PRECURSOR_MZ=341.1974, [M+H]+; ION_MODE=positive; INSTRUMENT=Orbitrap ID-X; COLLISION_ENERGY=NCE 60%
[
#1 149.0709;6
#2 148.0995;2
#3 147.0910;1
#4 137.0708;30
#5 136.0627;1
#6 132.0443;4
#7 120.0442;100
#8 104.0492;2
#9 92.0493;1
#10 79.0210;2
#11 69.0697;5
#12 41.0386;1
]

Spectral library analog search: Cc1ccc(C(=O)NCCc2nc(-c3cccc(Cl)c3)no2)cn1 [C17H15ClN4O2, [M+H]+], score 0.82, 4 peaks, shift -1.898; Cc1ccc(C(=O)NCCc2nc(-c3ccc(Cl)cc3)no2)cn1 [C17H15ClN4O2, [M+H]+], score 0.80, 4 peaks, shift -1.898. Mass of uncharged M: 340.1899. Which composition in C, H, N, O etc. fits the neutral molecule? C19H24N4O2. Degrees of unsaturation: 10. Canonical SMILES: c1(OCCCCCOc2ccc(C(=N)N)cc2)ccc(C(=N)N)cc1. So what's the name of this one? pentamidine.
